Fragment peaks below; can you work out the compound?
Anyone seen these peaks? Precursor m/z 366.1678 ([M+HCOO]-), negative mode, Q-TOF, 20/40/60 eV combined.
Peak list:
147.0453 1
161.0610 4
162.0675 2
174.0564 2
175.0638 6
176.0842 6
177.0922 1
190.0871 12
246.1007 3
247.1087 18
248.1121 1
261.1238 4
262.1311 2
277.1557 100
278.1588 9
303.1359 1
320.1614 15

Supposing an [M+HCOO]- ion, M works out to 366.1678 - 44.9982 = 321.1696 Da.
Accurate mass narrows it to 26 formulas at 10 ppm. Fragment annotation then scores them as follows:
C17H19N7 -1.9 ppm, 95%
C16H23N3O4 +2.3 ppm, 100%
C14H20FN7O -5.4 ppm, 95%
C16H24ClN5 -7.6 ppm, 99%
The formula C16H23N3O4 best accounts for the observed fragments, at +2.3 ppm and RDBE 7.
Annotated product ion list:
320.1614 C16H22N3O4-, loss of formic acid from the adduct (CH2O2)
277.1557 C15H21N2O3-, loss of C2H3NO3
261.1238 C14H17N2O3-, loss of C3H7NO3
247.1087 C13H15N2O3-, loss of C4H9NO3
190.0871 C11H12NO2-, loss of C6H12N2O4
175.0638 C10H9NO2-, loss of C7H15N2O4
161.0610 C10H9O2-, loss of C7H15N3O4
Substructure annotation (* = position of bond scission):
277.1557 *NC(C)C(=O)NCc1cc(CC=C)c(OC)c(OC)c1
247.1087 *Cc1cc(CNC(=O)C(C)N*)cc(OC)c1OC
What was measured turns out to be C=CCc1cc(CNC(=O)C(C)NC(N)=O)cc(OC)c1OC, i.e. C16H23N3O4.
